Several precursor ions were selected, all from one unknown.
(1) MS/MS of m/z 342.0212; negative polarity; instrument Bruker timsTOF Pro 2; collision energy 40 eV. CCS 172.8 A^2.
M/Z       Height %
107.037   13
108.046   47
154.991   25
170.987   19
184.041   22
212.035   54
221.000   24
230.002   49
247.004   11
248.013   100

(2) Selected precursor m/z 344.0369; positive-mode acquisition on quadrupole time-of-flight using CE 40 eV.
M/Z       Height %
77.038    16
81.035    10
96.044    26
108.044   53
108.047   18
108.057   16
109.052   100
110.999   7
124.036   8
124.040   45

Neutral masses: 343.0285 from 342.0212 as [M-H]-; 343.0296 from 344.0369 as [M+H]+.
1. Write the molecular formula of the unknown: C14H14ClNO5S
2. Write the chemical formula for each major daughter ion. from the [M+H]+ precursor, 110.999 C6H4Cl+, 109.052 C6H7NO+, 108.044 C6H6NO+, 77.038 C6H5+
3. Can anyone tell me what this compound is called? 4-chloro-N-(3-hydroxyphenyl)-2,5-dimethoxybenzene-1-sulfonamide
4. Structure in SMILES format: COc1cc(S(=O)(=O)Nc2cccc(O)c2)c(OC)cc1Cl
